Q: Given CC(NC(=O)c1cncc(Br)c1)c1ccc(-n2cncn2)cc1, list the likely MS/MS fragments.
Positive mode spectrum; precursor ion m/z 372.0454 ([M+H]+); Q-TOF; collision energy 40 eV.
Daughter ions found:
91.0549 25 C7H7+
118.0661 119 C8H8N+
128.0499 45 C9H6N+
131.0627 33 C8H7N2+
145.0770 274
157.0636 34
157.9607 37 C5H5BrN+
160.0870 32 C9H10N3+
172.0878 999 C10H10N3+
173.0867 295
183.9400 32 C6H3BrNO+
200.9666 274 C6H6BrN2O+
372.0460 21 C16H15BrN5O+
